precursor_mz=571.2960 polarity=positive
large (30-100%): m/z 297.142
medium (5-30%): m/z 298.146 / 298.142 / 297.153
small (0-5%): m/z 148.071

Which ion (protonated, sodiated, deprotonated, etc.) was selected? [2M+Na]+. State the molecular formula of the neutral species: C13H18N6O. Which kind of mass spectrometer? Bruker timsTOF Pro 2. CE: 40 eV. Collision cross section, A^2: 245.2.
